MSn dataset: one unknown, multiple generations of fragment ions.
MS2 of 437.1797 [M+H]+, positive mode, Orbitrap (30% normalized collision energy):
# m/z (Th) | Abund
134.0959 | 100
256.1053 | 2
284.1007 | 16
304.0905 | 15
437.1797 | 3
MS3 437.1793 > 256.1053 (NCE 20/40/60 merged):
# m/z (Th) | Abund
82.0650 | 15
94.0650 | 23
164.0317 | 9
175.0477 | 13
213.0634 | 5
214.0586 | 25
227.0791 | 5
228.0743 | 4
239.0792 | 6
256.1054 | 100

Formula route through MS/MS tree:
C21H24F3N4O3+ -(C9H11NO3)-> C12H13F3N3+
{"formula": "C21H23F3N4O3", "smiles": "Cc1ccc(N2CC(C(=O)N3CCC(c4nnc(C(F)(F)F)o4)CC3)CC2=O)cc1C"}
